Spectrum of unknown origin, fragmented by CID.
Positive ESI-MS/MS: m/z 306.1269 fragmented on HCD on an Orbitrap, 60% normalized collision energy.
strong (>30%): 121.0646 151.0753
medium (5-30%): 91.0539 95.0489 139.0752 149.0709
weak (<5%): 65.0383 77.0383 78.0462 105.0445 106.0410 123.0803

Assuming [M+H]+, what neutral mass results? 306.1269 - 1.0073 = 305.1196 Da.
Mass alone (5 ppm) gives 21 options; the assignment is C15H19N3O2S, error -0.6 ppm, RDBE 8.
Product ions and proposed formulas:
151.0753 C9H11O2+, loss of C6H9N3S
139.0752 C8H11O2+, loss of C7H9N3S
121.0646 C8H9O+, loss of C7H11N3OS; methoxybenzyl
95.0489 C6H7O+, loss of C9H13N3OS
91.0539 C7H7+, loss of C8H13N3O2S; benzyl/tropylium
Observed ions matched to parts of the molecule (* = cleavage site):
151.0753 *Cc1ccc(OC)cc1OC
139.0752 *c1ccc(OC)cc1OC
Our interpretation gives N-[(2,4-dimethoxyphenyl)methyl]-5-methyl-2-(methylsulfanyl)pyrimidin-4-amine (C15H19N3O2S): c1(C)cnc(SC)nc1NCc1ccc(OC)cc1OC
